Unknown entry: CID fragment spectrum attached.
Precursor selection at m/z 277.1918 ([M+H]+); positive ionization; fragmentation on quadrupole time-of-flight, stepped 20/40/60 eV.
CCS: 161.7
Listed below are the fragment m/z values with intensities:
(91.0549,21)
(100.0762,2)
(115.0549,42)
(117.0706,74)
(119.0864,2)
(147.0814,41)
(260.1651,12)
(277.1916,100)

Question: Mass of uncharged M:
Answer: 276.1838
Question: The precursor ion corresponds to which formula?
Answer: C16H25N2O2+
Question: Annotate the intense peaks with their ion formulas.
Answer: 260.1651 C16H22NO2+; 147.0814 C10H11O+; 117.0706 C9H9+; 115.0549 C9H7+; 91.0549 C7H7+
Question: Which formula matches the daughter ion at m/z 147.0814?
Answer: C10H11O+
Question: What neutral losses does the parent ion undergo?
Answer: H3N (ammonia) to 260.1651
Question: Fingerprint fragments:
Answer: 91.0549 = benzyl/tropylium
Question: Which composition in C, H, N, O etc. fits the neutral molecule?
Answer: C16H24N2O2
Question: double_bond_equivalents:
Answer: 6
Question: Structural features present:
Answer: primary amine; tertiary amine; benzene ring
Question: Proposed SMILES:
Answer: NCC1CN(Cc2cccc3c2CCOC3)CCCO1
